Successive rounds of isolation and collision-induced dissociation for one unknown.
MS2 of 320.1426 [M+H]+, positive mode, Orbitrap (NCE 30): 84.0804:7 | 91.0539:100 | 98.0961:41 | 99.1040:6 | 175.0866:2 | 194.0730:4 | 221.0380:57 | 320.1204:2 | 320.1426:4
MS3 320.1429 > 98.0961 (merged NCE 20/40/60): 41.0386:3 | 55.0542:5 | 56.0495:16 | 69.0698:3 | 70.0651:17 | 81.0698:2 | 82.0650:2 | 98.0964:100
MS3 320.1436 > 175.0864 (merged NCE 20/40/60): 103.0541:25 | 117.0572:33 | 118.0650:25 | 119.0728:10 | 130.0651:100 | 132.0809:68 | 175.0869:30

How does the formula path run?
C16H22N3O2S+ -(C10H10N2O2S)-> C6H12N+
1. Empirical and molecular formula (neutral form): C16H21N3O2S
2. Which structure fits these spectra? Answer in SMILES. S(=O)(=O)(c1cnn(Cc2ccccc2)c1)N1CCCC(C)C1
3. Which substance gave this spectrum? 1-[(1-benzyl-1H-pyrazol-4-yl)sulfonyl]-3-methylpiperidine
